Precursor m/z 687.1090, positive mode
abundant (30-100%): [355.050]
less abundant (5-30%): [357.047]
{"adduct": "[2M+Na]+", "formula": "C13H17ClN2O4S", "precursor_ion": "C26H34Cl2N4NaO8S2+", "instrument": "Bruker timsTOF Pro 2", "collision_energy": "20/40/60 eV combined", "ccs": "251.5"}
